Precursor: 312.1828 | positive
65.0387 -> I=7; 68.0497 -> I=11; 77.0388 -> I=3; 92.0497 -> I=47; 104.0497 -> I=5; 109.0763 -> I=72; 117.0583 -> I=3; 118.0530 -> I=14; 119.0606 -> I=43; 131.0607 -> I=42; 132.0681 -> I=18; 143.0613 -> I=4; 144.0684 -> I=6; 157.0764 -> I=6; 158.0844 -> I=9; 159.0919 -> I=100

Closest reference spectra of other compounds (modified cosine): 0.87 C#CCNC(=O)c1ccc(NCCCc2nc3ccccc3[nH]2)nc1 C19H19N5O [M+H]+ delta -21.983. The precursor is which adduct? [M+H]+. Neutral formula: C17H21N5O. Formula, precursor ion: C17H22N5O+. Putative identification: N-[1-(1H-1,3-benzodiazol-2-yl)propyl]-2-(3,5-dimethyl-1H-pyrazol-4-yl)acetamide. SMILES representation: CCC(NC(=O)Cc1c(C)n[nH]c1C)c1nc2ccccc2[nH]1. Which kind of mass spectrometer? Bruker timsTOF Pro 2. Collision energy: 60 eV. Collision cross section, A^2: 178.2.
